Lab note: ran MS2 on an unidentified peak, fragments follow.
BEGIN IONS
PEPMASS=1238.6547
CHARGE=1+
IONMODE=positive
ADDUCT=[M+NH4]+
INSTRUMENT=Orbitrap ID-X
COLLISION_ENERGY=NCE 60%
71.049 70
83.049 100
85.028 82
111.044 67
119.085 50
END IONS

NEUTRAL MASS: 1220.6190
PRECURSOR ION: C59H100NO26+
FORMULA: C59H96O26
RDBE: 12
NP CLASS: Terpenoids; Triterpenoids
SMILES: CC12CCC3C(C)(CO)C(OC4OC(C)C(O)C(O)C4O)C(O)CC3(C)C1CC=C1C3CC(C)(C)CCC3(C(=O)OC3OC(C)C(O)C(O)C3OC3OC(C)C(OC4OCC(O)C(OC5OC(C)C(O)C(O)C5O)C4O)C(O)C3O)C(O)CC12C
